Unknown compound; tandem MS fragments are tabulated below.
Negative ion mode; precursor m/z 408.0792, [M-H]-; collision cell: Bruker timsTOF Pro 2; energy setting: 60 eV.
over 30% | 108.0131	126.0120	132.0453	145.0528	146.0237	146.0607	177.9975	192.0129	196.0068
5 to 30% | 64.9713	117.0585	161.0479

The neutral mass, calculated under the [M-H]- assumption, is 408.0792 + 1.0073 = 409.0865 Da.
Against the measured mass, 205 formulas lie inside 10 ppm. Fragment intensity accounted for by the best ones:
C18H20ClN3O4S +0.4 ppm, 100%
C13H17F2N5O6S -0.7 ppm, 100%
C17H20N3O5PS +0.9 ppm, 100%
Fragments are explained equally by C18H20ClN3O4S and C13H17F2N5O6S; identified formula C18H20ClN3O4S (+0.4 ppm, RDBE 10).
Formulas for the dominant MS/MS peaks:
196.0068 C8H6NO3S-, loss of C10H13ClN2O
192.0129 C9H6NO2S-, loss of C9H13ClN2O2
177.9975 C8H4NO2S-, loss of C10H15ClN2O2
146.0607 C9H8NO-, loss of C9H11ClN2O3S
132.0453 C8H6NO-, loss of C10H13ClN2O3S
126.0120 C6H5ClN-, loss of C12H14N2O4S
108.0131 C2H6NO2S-, loss of C16H13ClN2O2
For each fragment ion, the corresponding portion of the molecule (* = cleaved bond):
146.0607 *CN(C)C(=O)c1cccc(*)c1
126.0120 *Nc1ccc(Cl)cc1
108.0131 *S(=O)(=O)N(C)C
Note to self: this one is CN(CC(=O)Nc1ccc(Cl)cc1)C(=O)c1cccc(S(=O)(=O)N(C)C)c1, C18H20ClN3O4S.
